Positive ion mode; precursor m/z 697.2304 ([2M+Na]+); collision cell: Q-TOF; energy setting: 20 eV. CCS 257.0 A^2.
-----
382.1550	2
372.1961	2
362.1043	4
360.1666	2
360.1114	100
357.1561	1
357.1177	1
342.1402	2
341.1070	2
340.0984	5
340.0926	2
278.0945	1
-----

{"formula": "C14H19N5O3S"}
